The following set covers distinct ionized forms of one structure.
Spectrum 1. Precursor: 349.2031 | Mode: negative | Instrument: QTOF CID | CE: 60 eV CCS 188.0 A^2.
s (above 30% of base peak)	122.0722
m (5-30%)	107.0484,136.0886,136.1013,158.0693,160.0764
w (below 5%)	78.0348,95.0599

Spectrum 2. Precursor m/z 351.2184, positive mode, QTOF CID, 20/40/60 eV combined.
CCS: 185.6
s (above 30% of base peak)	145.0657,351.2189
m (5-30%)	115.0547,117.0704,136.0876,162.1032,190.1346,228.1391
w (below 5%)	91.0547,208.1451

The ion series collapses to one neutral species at 350.2104 from 349.2031 as [M-H]-; 350.2111 from 351.2184 as [M+H]+.
Q: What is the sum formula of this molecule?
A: C21H26N4O
Q: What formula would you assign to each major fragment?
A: from the [M-H]- precursor, 160.0764 C10H10NO-; 136.0886 C7H10N3-; 122.0722 C6H8N3-; 95.0599 C5H7N2-; 78.0348 C5H4N-
Q: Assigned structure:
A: CCc1cc(N2CCCC(NC(=O)c3cccc4c3CCC4)C2)ncn1
